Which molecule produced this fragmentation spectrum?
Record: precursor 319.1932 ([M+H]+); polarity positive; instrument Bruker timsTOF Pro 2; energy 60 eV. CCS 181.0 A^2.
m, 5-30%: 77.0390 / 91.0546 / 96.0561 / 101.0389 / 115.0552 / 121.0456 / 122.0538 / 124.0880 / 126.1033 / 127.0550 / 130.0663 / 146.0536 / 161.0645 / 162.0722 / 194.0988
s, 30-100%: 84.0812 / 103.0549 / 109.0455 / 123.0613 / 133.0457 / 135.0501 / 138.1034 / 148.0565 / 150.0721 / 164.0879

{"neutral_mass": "318.1856", "precursor_ion": "C17H24FN4O+", "fragments": "150.0721 C9H9FN+, 148.0565 C9H7FN+, 135.0501 C8H6FN+, 133.0457 C9H6F+, 109.0455 C7H6F+", "diagnostic_ions": "109.0455 = fluorobenzyl, 77.0390 = phenyl", "formula": "C17H23FN4O", "rdbe": "8", "groups": "tertiary amine; benzene ring; morpholine; aryl fluoride", "smiles": "CC(C)(C)c1nc(CN2CCOC(c3cccc(F)c3)C2)n[nH]1"}
